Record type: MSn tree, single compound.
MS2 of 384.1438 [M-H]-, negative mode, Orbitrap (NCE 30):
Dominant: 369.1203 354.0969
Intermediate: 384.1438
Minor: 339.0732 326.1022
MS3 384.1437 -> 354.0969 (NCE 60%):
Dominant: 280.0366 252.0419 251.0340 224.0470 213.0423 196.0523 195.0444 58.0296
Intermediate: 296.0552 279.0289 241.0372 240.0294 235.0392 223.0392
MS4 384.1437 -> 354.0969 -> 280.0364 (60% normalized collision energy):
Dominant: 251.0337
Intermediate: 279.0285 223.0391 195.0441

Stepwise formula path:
C21H22NO6- -(C2H6)-> C19H16NO6-
{"formula": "C21H23NO6", "np_class": "Alkaloids; Tyrosine alkaloids; Phenethylisoquinoline alkaloids", "name": "3-Desmethylcolchicine", "smiles": "c1(=O)cc2c(ccc1OC)-c1c(cc(O)c(OC)c1OC)CCC2NC(C)=O"}
